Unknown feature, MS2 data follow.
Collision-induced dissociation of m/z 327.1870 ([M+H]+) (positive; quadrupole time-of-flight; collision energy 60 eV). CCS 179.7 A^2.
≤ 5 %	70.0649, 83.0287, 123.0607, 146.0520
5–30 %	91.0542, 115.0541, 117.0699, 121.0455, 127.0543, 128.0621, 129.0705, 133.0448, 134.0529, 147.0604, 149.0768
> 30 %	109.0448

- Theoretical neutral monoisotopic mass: 326.1794
- Looking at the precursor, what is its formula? C20H24FN2O+
- Major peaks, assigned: 149.0768 C10H10F+; 134.0529 C9H7F+; 128.0621 C10H8+; 127.0543 C10H7+; 117.0699 C9H9+; 115.0541 C9H7+; 109.0448 C7H6F+; 91.0542 C7H7+
- Which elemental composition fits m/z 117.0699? C9H9+
- Proposed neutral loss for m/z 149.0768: C10H14N2O
- Do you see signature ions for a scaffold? 109.0448 = fluorobenzyl; 91.0542 = benzyl/tropylium; 70.0649 = pyrrolinium (proline/pyrrolidine immonium)
- Which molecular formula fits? C20H23FN2O
- How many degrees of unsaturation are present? 10
- List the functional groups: amide, primary amine, benzene ring, pyrrolidine, aryl fluoride
- Compound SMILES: NC(CCC(=O)N1CCCC1c1ccc(F)cc1)c1ccccc1
